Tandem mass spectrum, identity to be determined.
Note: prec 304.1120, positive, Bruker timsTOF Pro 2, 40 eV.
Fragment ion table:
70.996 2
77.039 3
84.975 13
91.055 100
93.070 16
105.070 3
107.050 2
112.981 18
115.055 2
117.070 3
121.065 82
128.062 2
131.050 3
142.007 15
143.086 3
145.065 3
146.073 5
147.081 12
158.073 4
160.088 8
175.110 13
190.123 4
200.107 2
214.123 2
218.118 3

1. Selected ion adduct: [M+H]+
2. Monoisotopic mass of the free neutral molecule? 303.1041
3. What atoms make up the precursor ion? C15H18N3O2S+
4. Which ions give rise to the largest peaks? 142.007 C4H4N3OS+; 121.065 C8H9O+; 112.981 C3HN2OS+; 93.070 C7H9+; 91.055 C7H7+
5. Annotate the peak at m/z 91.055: C7H7+
6. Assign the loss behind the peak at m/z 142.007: C11H14O
7. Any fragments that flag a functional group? 91.055 = benzyl/tropylium, 77.039 = phenyl
8. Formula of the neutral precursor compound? C15H17N3O2S
9. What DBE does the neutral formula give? 9
10. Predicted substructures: amide; methoxy; benzene ring; pyrrolidine
11. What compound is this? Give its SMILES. n1nscc1C(=O)N1CCCC1Cc1ccccc1OC
